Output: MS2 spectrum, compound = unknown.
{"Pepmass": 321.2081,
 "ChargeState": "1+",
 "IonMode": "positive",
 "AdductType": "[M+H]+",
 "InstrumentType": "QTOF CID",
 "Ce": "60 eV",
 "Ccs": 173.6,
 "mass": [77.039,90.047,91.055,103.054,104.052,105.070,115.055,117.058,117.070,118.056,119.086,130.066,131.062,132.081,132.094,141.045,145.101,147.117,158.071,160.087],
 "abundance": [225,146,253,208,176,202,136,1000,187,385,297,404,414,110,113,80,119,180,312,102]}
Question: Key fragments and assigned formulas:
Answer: 158.071 C9H8N3+; 119.086 C9H11+; 91.055 C7H7+
Question: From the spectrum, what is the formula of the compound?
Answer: C20H24N4
Question: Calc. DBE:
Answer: 11
Question: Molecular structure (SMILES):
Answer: Cc1cc(C)c(CCNCc2c[nH]nc2-c2cccnc2)c(C)c1
